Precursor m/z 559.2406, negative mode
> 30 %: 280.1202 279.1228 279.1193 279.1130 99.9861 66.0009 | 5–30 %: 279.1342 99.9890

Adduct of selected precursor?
[2M-H]-
Neutral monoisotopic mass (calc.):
280.1245
Neutral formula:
C14H20N2O2S
Please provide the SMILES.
O=C(NC1CCCCC12CCCC2)c1csc(=O)[nH]1
Substance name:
2-oxo-N-{spiro[4.5]decan-6-yl}-2,3-dihydro-1,3-thiazole-4-carboxamide
MS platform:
Bruker timsTOF Pro 2
Collision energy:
60 eV
Collision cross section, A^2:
230.6
